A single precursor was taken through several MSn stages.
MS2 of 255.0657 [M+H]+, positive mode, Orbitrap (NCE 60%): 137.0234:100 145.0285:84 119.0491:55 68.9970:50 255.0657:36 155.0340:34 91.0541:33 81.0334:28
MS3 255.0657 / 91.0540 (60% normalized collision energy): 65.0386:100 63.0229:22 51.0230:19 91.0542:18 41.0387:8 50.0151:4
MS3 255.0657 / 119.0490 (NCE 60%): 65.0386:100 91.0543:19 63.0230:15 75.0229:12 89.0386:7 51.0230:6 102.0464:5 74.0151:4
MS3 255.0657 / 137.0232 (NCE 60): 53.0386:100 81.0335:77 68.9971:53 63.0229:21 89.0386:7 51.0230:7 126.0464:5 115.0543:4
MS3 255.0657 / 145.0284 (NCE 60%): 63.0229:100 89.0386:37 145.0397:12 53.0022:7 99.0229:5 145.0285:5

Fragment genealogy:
C15H11O4+, minus C7H4O3 gives C8H7O+
C15H11O4+, minus C6H6O2 gives C9H5O2+
What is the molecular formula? C15H10O4
Classification: Phenylpropanoids and polyketides > Flavonoids > Flavones
Inferred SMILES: O=c1cc(-c2ccc(O)cc2)oc2cc(O)ccc12
What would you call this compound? 7,4'-Dihydroxyflavone
Known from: Glycyrrhiza inflata, Vicia faba, Glycyrrhiza yunnanensis, among others
